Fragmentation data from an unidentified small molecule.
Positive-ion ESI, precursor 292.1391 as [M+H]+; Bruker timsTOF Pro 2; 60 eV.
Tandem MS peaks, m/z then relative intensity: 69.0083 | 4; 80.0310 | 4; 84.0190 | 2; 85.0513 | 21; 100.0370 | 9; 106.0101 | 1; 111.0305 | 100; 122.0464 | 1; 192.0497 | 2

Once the [M+H]+ adduct is accounted for, M = 292.1391 - 1.0073 = 291.1318 Da.
17 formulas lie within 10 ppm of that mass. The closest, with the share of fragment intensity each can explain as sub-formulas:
C8H18ClN9O -1.6 ppm, 96%
C9H21F3N3O2P -1.8 ppm, 94%
C11H16F3N5O +3.9 ppm, 100%
C13H17N5O3 -4.5 ppm, 96%
C10H18FN5O4 -8.4 ppm, 94%
The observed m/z 80.0310 matches C2H4F2N+, which is contained in C11H16F3N5O and absent from C13H17N5O3.
Fragments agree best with C11H16F3N5O, which has 5 rings plus double bonds and a +3.9 ppm error.
Breaking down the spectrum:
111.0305 C3H3N4O+, loss of C8H14F3N
100.0370 C2H5F3N+, loss of C9H12N4O
85.0513 C2H5N4+, loss of C9H12F3NO
80.0310 C2H4F2N+, loss of C9H13FN4O
69.0083 C2HN2O+, loss of C9H16F3N3
The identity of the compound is O=C(NCC(F)(F)F)Nc1ncn(C2CCCCC2)n1, formula C11H16F3N5O.
